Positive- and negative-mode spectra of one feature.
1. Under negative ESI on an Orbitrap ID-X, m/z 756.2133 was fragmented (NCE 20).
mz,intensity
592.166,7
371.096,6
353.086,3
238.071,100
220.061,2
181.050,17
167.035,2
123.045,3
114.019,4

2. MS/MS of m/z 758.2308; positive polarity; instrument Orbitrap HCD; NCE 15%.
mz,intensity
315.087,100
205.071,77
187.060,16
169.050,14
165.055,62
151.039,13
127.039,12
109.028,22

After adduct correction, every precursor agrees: 757.2206 from 756.2133 as [M-H]-; 757.2235 from 758.2308 as [M+H]+.
Formula	C36H39NO17
Fragments	from the [M-H]- precursor, 592.166 C27H30NO14-, 371.096 C16H19O10-, 238.071 C11H12NO5-, 181.050 C9H9O4-, 114.019 C4H4NO3-
Smiles	COc1cc(C)c(C(=O)Oc2cc(C)c(C(=O)Oc3cc(C)c(C(=O)NC(C)C(=O)O)c(O)c3)c(OC3OC(CO)C(O)C(O)C3OC(C)=O)c2)c(O)c1
Name	Amidepsine I
